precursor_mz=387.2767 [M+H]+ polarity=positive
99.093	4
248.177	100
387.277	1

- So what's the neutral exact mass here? 386.2682
- Elemental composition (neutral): C22H34N4O2
- What's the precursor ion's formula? C22H35N4O2+
- Inferred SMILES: Cc1cccc(NC(=O)CN2CCN(C(=O)NC3CCC(C)CC3)CC2)c1C
- Instrument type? Bruker timsTOF Pro 2
- Collision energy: 20 eV
- CCS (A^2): 208.6
